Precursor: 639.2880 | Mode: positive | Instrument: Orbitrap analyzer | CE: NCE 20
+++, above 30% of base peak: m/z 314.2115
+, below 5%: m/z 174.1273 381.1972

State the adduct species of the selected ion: [M+H]+. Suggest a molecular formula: C31H36F6N6O2. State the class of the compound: Organoheterocyclic compounds > Benzazepines. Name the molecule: Evacetrapib. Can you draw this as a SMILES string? Cc1cc(C)c2c(c1)C(N(Cc1cc(C(F)(F)F)cc(C(F)(F)F)c1)c1nnn(C)n1)CCCN2CC1CCC(C(=O)O)CC1.
